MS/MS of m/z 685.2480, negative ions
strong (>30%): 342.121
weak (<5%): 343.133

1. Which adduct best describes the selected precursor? [2M-H]-
2. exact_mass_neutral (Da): 343.1281
3. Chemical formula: C16H17N5O4
4. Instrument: Bruker timsTOF Pro 2
5. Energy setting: 20 eV
6. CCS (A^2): 257.0
